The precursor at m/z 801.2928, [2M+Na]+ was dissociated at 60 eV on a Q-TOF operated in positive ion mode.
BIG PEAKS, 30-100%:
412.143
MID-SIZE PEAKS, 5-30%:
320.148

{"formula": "C18H23N5O3S"}
